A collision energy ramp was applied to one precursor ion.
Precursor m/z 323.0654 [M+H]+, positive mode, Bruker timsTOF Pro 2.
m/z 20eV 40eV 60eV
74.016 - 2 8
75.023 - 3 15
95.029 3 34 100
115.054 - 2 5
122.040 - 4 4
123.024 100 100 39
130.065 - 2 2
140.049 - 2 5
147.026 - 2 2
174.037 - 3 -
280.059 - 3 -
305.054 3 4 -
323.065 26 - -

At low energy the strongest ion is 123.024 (C7H4FO+), but at high energy 95.029 (C6H4F+) outgrows it.
Fragments	123.024 C7H4FO+; 95.029 C6H4F+; 75.023 C6H3+
Formula	C18H11FN2OS
Smiles	c1ccc(-c2cc(C#N)c(NC(=O)c3ccc(F)cc3)s2)cc1
Name	N-(3-cyano-5-phenylthiophen-2-yl)-4-fluorobenzamide
